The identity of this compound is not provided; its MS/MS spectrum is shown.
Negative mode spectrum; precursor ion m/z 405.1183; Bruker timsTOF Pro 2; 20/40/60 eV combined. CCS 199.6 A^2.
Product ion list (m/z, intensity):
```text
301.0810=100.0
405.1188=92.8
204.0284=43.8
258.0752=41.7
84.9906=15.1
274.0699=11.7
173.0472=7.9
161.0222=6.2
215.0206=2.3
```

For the [M-H]- case the neutral comes to 405.1183 + 1.0073 = 406.1256 Da.
Q: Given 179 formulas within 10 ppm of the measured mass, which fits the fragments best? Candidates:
C10H19F4N8O3P +0.5 ppm, 97%
C20H21F2N2O3P -0.5 ppm, 100%
C19H17F3N4O3 +0.7 ppm, 100%
C12H17F3N10OS -0.9 ppm, 100%
C13H23Cl2F3N6O -1.7 ppm, 97%
Tie-break: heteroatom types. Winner C19H17F3N4O3 (+0.7 ppm, RDBE 12); runner-up C20H21F2N2O3P needs more element kinds.
Given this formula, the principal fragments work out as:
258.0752 C12H11F3NO2-, loss of C7H5N3O
204.0284 C8H5F3NO2-, loss of C11H11N3O
173.0472 C8H5N4O-, loss of C11H11F3O2
161.0222 C7H4F3O-, loss of C12H12N4O2
84.9906 CF3O-, loss of C18H16N4O2
Structural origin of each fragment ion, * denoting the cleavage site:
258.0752 *C(NC(=O)c1ccc(OC(F)(F)F)cc1)C(C)C
204.0284 *NC(=O)c1ccc(OC(F)(F)F)cc1
173.0472 *NC(*)c1nc(-c2ccncc2)no1
161.0222 *c1ccc(OC(F)(F)F)cc1
Solution: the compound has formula C19H17F3N4O3 and SMILES CC(C)C(NC(=O)c1ccc(OC(F)(F)F)cc1)c1nc(-c2ccncc2)no1.
